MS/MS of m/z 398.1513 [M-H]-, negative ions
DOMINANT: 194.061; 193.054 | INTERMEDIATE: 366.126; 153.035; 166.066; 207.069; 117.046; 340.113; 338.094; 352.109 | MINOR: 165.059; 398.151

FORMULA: C24H21N3O3
FRAGMENTS: 366.126 C23H16N3O2-; 194.061 C13H8NO-; 193.054 C13H7NO-; 166.066 C12H8N-; 117.046 C7H5N2-
SMILES: C(=O)(Nc1ccccc1N1CCOCC1)c1ccc2noc(-c3ccccc3)c2c1
INSTRUMENT: Bruker timsTOF Pro 2
COLLISION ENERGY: 40 eV
CCS: 197.1
